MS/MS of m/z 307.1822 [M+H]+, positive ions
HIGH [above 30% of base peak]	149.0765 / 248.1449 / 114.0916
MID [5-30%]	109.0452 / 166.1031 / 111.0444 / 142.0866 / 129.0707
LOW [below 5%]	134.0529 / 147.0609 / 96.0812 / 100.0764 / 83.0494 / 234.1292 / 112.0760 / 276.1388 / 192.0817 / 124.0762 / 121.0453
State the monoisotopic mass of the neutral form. 306.1744
Suggest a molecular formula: C17H23FN2O2
Assigned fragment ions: 248.1449 C15H19FNO+; 166.1031 C10H13FN+; 149.0765 C10H10F+; 142.0866 C7H12NO2+; 134.0529 C9H7F+; 114.0916 C6H12NO+; 111.0444 C6H7O2+; 109.0452 C7H6F+
What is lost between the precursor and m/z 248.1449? C2H5NO
Are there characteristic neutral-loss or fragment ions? 109.0452 = fluorobenzyl
Structure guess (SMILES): O=C(CCCCC(=O)N1CCCC1c1cccc(F)c1)NC
Structure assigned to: 6-[2-(3-fluorophenyl)pyrrolidin-1-yl]-N-methyl-6-oxohexanamide
Instrument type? Bruker timsTOF Pro 2
Energy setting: 40 eV
CCS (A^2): 172.2
